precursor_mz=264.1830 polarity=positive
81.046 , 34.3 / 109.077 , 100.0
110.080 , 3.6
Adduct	[M+H]+
Formula	C13H21N5O
Smiles	CCn1cc(CNc2nnc(CC(C)(C)C)o2)cn1
Instrument	Bruker timsTOF Pro 2
Collision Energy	20/40/60 eV combined
